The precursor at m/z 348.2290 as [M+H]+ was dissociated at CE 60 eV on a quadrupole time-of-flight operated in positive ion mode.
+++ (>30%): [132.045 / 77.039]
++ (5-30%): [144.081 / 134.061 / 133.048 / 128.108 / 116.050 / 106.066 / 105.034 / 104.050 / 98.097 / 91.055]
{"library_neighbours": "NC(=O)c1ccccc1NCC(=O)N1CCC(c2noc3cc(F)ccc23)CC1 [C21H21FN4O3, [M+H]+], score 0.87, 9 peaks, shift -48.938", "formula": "C19H29N3O3", "smiles": "CCN(CC)C(=O)c1ccccc1NCC(=O)N1CC(C)OC(C)C1", "name": "2-{[2-(2,6-dimethylmorpholin-4-yl)-2-oxoethyl]amino}-N,N-diethylbenzamide"}
